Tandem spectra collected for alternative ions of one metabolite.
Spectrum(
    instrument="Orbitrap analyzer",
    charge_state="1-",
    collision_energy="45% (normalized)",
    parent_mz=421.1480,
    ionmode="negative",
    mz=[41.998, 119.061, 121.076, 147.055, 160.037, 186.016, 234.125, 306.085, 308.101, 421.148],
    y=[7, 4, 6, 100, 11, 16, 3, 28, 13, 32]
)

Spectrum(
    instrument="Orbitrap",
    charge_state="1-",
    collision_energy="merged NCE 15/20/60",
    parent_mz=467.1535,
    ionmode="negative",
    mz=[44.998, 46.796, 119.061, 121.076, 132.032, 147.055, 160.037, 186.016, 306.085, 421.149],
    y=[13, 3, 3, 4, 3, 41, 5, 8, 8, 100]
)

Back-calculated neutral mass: 422.1553 from 421.1480 as [M-H]-; 422.1553 from 467.1535 as [M+HCOO]-.
Question: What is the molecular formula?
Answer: C20H21F3N4O3
Question: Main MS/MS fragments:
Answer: from the [M+HCOO]- precursor, 147.055 C8H7N2O-, 132.032 C7H4N2O-, 121.076 C7H9N2-, 119.061 C7H7N2-
Question: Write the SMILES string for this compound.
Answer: O=C(Cn1nc(C(=O)N2CCOCC2)cc1C1CC1)Nc1cccc(C(F)(F)F)c1
